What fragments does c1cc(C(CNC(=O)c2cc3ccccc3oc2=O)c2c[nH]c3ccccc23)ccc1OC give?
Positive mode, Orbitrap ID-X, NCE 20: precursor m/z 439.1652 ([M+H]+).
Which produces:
30-100% at m/z 322.1071 [C19H16NO4+].
5-30% at m/z 191.0334 304.0966 [C19H14NO3+].
0-5% at m/z 279.1012 214.0496 [C12H8NO3+].
